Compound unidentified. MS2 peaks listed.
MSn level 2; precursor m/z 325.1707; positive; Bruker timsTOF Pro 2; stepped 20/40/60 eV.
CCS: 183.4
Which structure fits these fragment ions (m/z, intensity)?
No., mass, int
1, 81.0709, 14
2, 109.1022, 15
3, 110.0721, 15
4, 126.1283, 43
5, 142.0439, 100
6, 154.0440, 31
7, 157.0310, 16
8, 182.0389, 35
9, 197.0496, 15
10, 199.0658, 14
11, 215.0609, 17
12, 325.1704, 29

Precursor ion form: [M+H]+
Which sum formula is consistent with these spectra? C15H24N4O2S
Assigned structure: CC1CCCC(NC(=O)C[S+]([O-])c2n[nH]c(C3CC3)n2)C1C
